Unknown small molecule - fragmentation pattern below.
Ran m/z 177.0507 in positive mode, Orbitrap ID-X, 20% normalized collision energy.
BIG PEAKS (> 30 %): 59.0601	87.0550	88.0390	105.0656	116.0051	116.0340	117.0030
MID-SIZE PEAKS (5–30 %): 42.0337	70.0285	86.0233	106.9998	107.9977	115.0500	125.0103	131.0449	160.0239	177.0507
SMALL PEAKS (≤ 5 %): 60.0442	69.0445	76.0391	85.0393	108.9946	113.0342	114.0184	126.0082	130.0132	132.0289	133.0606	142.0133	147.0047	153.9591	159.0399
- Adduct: [M+H]+
- What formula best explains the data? C5H8N2O5
- Which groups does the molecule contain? carboxylic acid, amide, primary amine
- SMILES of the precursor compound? NC(CNC(=O)C(=O)O)C(=O)O
- Chemical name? Dencichin
- Which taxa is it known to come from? Lathyrus sativus, Lathyrus latifolius
